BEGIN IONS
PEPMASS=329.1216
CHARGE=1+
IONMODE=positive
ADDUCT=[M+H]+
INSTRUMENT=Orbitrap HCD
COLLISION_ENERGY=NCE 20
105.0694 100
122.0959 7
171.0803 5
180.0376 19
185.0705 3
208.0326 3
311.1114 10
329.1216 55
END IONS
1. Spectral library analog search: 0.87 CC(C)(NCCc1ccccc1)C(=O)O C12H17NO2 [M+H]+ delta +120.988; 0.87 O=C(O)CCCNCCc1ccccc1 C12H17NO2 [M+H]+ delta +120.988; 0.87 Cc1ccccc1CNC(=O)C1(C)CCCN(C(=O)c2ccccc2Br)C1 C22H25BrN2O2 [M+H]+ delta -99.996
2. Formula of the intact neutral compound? C14H15F3N4O2
3. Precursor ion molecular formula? C14H16F3N4O2+
4. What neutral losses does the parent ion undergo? H2O (water) to 311.1114
5. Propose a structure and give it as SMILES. Cn1c(C(F)(F)F)nn(CC(=O)NCCc2ccccc2)c1=O
